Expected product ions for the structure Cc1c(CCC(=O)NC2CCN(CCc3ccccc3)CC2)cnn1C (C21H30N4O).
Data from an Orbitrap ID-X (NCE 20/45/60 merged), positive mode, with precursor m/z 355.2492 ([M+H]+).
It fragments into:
s above 30% of base peak: 355.2492, 188.1434, 109.0759, 105.0697
m 5-30%: 151.0865
w below 5%: 234.1603, 186.1278, 150.1026, 146.0963, 134.0964, 103.0540, 84.0806, 79.0540, 56.0493
